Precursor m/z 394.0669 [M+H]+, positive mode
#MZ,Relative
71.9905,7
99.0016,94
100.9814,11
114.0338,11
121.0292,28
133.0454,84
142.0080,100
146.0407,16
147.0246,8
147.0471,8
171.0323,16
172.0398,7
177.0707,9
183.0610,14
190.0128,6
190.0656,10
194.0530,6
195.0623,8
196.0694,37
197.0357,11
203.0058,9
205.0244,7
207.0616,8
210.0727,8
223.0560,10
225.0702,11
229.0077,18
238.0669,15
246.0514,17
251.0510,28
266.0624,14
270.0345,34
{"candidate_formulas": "C11H18ClF6NO3S (-1.0 ppm), C16H12FN3O8 (-3.1 ppm), C12H8F5N7O3 (-3.2 ppm), C20H12FN3O3S (+3.3 ppm), C18H14F2NO5P (+4.7 ppm); 187 CHNOPSFCl formulas within 10 ppm", "formula": "C20H12FN3O3S", "groups": "lactam; benzene ring; aryl fluoride", "smiles": "Cc1nnc(N2C(=O)c3oc4ccccc4c(=O)c3C2c2ccc(F)cc2)s1", "instrument": "Bruker timsTOF Pro 2", "collision_energy": "60 eV", "ccs": "186.1"}
